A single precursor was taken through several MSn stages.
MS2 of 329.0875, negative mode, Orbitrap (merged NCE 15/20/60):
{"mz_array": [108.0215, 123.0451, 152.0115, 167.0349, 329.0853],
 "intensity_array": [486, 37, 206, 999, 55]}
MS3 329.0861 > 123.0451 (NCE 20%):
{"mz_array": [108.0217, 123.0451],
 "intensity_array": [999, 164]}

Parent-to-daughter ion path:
C14H17O9- -(C7H10O7)-> C7H7O2-
ADDUCT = [M-H]-
FORMULA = C14H18O9
CLASS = Tannins / Hydrolyzable tannins
NP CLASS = Shikimates and Phenylpropanoids; Phenolic acids (C6-C1)
SMILES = COc1cc(C(=O)O)ccc1OC1OC(CO)C(O)C(O)C1O
NAME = VANILLIC ACID 4-BETA-D-GLUCOSIDE
REPORTED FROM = Picea glauca, Picea abies, Larix kaempferi and 1 more
